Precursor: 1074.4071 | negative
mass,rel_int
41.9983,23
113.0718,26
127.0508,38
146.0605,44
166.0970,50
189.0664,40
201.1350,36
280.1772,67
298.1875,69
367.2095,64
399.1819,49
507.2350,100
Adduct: [M+Cl]-
Formula: C46H65N13O11S2
Diagnostic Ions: 41.9983 = cyanate
Class: Amino acids, peptides, and analogues
Smiles: c1ccc(CC2NC(=O)C(Cc3ccccc3)NC(=O)C(N)CSSCC(C(=O)N3CCCC3C(=O)NC(CCCCN)C(=O)NCC(N)=O)NC(=O)C(CC(N)=O)NC(=O)C(CCC(N)=O)NC2=O)cc1
Name: Felypressin
Instrument: Orbitrap ID-X, MSn scans merged into one pseudo-MS2
Collision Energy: NCE 20/30/40/60 merged
